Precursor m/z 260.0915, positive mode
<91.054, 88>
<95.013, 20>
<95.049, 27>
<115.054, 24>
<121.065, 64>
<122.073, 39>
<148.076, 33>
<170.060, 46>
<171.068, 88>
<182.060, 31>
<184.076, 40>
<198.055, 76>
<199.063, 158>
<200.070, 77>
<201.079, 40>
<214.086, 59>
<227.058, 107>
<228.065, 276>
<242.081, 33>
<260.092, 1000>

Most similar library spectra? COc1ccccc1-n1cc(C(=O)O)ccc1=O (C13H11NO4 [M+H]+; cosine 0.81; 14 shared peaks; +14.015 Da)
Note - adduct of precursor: [M+H]+
Which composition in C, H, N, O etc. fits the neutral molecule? C14H13NO4
Deduced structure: COc1ccc(C)cc1-n1cc(C(=O)O)ccc1=O
Which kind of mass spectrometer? Orbitrap ID-X, MSn scans merged into one pseudo-MS2
Energy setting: NCE 20/40/45/60 merged
